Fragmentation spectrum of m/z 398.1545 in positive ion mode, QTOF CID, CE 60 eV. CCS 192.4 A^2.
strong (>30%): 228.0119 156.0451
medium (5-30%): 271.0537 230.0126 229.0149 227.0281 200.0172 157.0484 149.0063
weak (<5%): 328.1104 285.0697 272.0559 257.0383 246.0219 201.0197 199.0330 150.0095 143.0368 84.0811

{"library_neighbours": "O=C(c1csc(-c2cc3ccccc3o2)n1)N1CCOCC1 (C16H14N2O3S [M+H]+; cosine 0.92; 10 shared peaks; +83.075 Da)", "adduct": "[M+H]+", "candidate_formulas": "C21H23N3O3S (+3.0 ppm), C19H25F2N3S2 (+3.6 ppm), C18H21F2N3O5 (+5.8 ppm), C17H25ClN5O2P (+9.5 ppm); 119 CHNOPSFCl formulas within 10 ppm", "formula": "C21H23N3O3S", "smiles": "c12ccccc1cc(-c1nc(C(=O)N3CCCN(C(=O)C(C)C)CC3)cs1)o2"}
